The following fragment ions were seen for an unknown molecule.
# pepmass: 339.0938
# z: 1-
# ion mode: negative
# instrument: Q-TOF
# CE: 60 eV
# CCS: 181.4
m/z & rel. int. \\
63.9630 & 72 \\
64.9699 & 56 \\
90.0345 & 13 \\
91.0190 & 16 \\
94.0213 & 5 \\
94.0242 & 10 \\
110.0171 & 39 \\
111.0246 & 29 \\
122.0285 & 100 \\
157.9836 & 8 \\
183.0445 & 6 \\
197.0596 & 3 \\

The [M-H]- assignment implies a neutral mass of 339.0938 + 1.0073 = 340.1011 Da.
At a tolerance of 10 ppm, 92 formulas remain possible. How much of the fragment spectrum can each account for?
C15H21N2O3PS +0.1 ppm, 97%
C16H21ClN2O2S -0.4 ppm, 97%
C14H17FN4O3S +1.6 ppm, 100%
Most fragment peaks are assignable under C14H17FN4O3S, so it is kept (+1.6 ppm, RDBE 8).
Formulas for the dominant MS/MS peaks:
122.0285 C3H8NO2S-, loss of C11H8FN3O
64.9699 HO2S-, loss of C14H15FN4O
63.9630 O2S-, loss of C14H16FN4O
Interpreted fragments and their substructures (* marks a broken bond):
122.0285 *S(=O)(=O)NC(C)C
Assigned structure CC(C)NS(=O)(=O)c1ccc(F)c(C(=O)Nc2cnn(C)c2)c1; molecular formula C14H17FN4O3S.
